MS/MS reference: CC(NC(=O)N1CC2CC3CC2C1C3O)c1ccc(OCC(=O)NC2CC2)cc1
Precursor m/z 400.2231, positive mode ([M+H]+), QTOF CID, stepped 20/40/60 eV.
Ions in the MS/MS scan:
- 93.0709  5 = C7H9+
- 98.0609  8 = C5H8NO+
- 121.0659  29 = C8H9O+
- 122.0973  9 = C8H12N+
- 140.1079  2 = C8H14NO+
- 165.1031  6 = C9H13N2O+
- 166.0877  22 = C9H12NO2+
- 183.1137  19 = C9H15N2O2+
- 191.1184  3 = C11H15N2O+
- 209.1292  29 = C11H17N2O2+
- 218.1185  100 = C13H16NO2+
- 400.2237  24 = C22H30N3O4+
